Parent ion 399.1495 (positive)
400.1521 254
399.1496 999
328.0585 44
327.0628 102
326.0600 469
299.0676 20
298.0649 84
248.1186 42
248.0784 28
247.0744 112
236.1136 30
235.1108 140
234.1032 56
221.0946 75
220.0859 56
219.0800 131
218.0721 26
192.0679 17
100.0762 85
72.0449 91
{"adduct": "[M+H]+", "candidate_formulas": "C20H22N4O3S (+2.4 ppm), C19H24ClF5O (-3.4 ppm), C16H26F3N2O2PS (+4.4 ppm), C18H32Cl2O3S (-6.8 ppm), C17H24ClFN6S (-8.4 ppm); 145 CHNOPSFCl formulas within 10 ppm", "formula": "C20H22N4O3S", "fragments": "326.0600 C16H12N3O3S+, 298.0649 C15H12N3O2S+, 100.0762 C5H10NO+, 72.0449 C3H6NO+", "name": "N,N-diethyl-4-[(6-methanesulfonylquinazolin-4-yl)amino]benzamide", "smiles": "CCN(CC)C(=O)c1ccc(Nc2ncnc3ccc(S(C)(=O)=O)cc23)cc1", "instrument": "Bruker timsTOF Pro 2", "collision_energy": "stepped 20/40/60 eV", "ccs": "196.4"}
